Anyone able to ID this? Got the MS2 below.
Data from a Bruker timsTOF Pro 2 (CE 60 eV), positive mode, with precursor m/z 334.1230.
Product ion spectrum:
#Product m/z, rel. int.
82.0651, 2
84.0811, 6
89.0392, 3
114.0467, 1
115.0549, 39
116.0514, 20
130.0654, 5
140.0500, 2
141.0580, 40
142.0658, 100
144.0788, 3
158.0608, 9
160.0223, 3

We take [M+H]+, so the intact neutral weighs 334.1230 - 1.0073 = 333.1157 Da.
Mass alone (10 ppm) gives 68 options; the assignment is C16H19N3O3S, error +3.0 ppm, RDBE 9.
Going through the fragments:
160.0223 C9H6NS+, loss of C7H14N2O3
142.0658 C10H8N+, loss of C6H12N2O3S
130.0654 C9H8N+, loss of C7H12N2O3S
84.0811 C5H10N+, loss of C11H10N2O3S; tetrahydropyridinium (piperidine type)
Cleavage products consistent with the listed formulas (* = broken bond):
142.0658 *c1c(C)ccc2cccnc12
130.0654 *c1ccc2cccnc2c1*
84.0811 *C1CCCN(*)C1
The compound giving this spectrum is 1-[(7-methylquinolin-8-yl)sulfonyl]piperidine-3-carboxamide, C16H19N3O3S, SMILES Cc1ccc2cccnc2c1S(=O)(=O)N1CCCC(C(N)=O)C1.
